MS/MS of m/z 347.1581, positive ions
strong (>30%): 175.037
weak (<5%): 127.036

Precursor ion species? [M+H]+. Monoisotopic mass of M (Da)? 346.1504. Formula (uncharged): C16H21F3N2O3. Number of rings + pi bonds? 6. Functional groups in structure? amide; benzene ring; trifluoromethyl. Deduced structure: CCC(=O)NCC(=O)NCc1ccc(OC(C)C)cc1C(F)(F)F. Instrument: Bruker timsTOF Pro 2. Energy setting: 40 eV. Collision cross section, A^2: 185.4.
